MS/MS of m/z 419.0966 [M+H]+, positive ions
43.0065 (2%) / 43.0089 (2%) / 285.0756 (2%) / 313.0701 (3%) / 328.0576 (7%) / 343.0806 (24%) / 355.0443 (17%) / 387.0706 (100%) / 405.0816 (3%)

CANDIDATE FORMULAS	C20H18O10 (-1.6 ppm), C20H9F3N8 (-2.2 ppm), C16H20ClF5N2OS (-2.8 ppm), C13H24ClFN4O4S2 (-4.4 ppm), C16H19F5O5S (+4.8 ppm); 134 CHNOPSFCl formulas within 5 ppm
FORMULA	C20H18O10
CLASS	Hydrolyzable tannins
SMILES	COC(=O)c1cc(OC)c2c(c1-c1c(C(=O)OC)cc(OC)c3c1OCO3)OCO2
NAME	Bifendate
INSTRUMENT	Orbitrap ID-X
COLLISION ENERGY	NCE 15
